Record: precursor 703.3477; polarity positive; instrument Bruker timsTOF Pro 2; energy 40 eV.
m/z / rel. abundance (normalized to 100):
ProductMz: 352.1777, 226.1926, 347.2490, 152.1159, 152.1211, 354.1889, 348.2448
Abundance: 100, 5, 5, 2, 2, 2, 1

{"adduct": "[2M+H]+", "neutral_mass": "351.1695", "precursor_ion": "C38H43N10O4+", "formula": "C19H21N5O2", "smiles": "COc1cccc(-c2cc(C(=O)N3CCC(c4ncc[nH]4)CC3)[nH]n2)c1"}
